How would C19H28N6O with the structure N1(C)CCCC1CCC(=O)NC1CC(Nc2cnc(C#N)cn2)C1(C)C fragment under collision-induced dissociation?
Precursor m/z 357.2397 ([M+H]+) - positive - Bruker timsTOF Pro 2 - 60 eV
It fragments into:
mz = [140.108, 81.071, 97.089, 79.055, 96.081, 122.097, 110.097, 121.052, 84.081, 104.025, 77.039, 133.051, 98.061, 109.065, 112.113, 82.066]
intensity = [1.00, 0.40, 0.27, 0.21, 0.15, 0.11, 0.11, 0.09, 0.09, 0.07, 0.06, 0.06, 0.05, 0.05, 0.03, 0.03]
